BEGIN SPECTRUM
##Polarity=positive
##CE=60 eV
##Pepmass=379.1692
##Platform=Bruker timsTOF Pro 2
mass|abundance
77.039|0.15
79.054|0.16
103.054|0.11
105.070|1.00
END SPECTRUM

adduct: [M+H]+
formula: C19H26N2O4S
rdbe: 8
groups: amide; lactam; benzene ring
smiles: CCN(C(=O)C1CC(=O)N(Cc2ccc(C)cc2)C1)C1CCS(=O)(=O)C1
